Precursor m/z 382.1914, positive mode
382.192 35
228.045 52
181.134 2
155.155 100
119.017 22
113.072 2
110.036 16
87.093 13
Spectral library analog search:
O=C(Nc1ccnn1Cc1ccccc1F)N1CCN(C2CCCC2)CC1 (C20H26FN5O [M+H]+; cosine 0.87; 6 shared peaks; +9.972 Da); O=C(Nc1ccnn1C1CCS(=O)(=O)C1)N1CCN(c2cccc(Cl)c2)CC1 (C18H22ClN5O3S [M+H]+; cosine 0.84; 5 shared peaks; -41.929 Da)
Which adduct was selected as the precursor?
[M+H]+
Molecular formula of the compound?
C17H27N5O3S
Calculated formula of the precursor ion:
C17H28N5O3S+
Fragmentation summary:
155.155 C9H19N2+; 119.017 C4H7O2S+; 110.036 C4H4N3O+
Molecular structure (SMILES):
C1CCC(N2CCN(C(=O)Nc3ccnn3C3CCS(=O)(=O)C3)CC2)C1
Give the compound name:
4-cyclopentyl-N-[1-(1,1-dioxo-1lambda6-thiolan-3-yl)-1H-pyrazol-5-yl]piperazine-1-carboxamide
MS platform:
Bruker timsTOF Pro 2
CE:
stepped 20/40/60 eV
Collision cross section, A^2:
184.0
